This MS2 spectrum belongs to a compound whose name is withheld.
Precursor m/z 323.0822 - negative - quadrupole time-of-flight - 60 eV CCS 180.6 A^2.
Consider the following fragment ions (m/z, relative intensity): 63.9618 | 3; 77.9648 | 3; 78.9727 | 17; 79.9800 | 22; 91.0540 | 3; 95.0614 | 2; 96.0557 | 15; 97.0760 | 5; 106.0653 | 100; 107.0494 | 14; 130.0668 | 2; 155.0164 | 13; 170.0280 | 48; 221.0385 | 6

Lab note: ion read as [M-H]-, so M = 323.0822 + 1.0073 = 324.0895 Da.
Mass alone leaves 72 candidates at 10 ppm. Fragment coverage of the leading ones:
C13H16N4O4S +0.8 ppm, 100%
C10H17FN4O5S -2.8 ppm, 98%
C8H17ClN8O2S +3.4 ppm, 99%
The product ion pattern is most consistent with C13H16N4O4S (mass error +0.8 ppm, RDBE 8).
MS2 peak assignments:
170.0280 C7H8NO2S-, loss of C6H7N3O2
107.0494 C7H7O-, loss of C6H8N4O3S
96.0557 C4H6N3-, loss of C9H9NO4S
79.9800 H2NO2S-, loss of C13H13N3O2
78.9727 HNO2S-, loss of C13H14N3O2
Fragment-to-structure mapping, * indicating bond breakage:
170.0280 *NS(=O)(=O)c1cc(*)cc(C)c1
96.0557 *c1cn(CC)nn1
79.9800 *NS(*)(=O)=O
78.9727 *NS(*)(=O)=O
Identified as 3-{[(1-ethyl-1H-1,2,3-triazol-4-yl)methyl]sulfamoyl}-5-methylbenzoic acid (C13H16N4O4S); SMILES: CCn1cc(CNS(=O)(=O)c2cc(C)cc(C(=O)O)c2)nn1
